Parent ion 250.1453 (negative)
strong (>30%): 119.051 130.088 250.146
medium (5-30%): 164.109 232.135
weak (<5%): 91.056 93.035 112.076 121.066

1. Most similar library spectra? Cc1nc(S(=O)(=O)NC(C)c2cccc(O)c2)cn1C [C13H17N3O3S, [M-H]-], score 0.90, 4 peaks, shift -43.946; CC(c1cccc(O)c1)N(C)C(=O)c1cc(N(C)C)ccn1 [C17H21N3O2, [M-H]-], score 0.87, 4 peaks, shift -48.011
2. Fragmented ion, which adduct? [M-H]-
3. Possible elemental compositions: C7H21N7OS (-1.0 ppm), C14H21NO3 (+1.7 ppm), C9H22ClN5O (+5.1 ppm), C8H22N5O2P (+5.8 ppm), C7H18FN7O2 (+7.9 ppm); 8 CHNOPSFCl formulas within 10 ppm
4. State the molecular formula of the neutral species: C14H21NO3
5. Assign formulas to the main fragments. 164.109 C10H14NO-; 130.088 C6H12NO2-; 119.051 C8H7O-
6. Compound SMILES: CCN(CCCC(=O)O)C(C)c1cccc(O)c1
7. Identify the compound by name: 4-{ethyl[1-(3-hydroxyphenyl)ethyl]amino}butanoic acid
8. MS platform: Bruker timsTOF Pro 2
9. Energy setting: stepped 20/40/60 eV
10. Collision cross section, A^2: 158.7
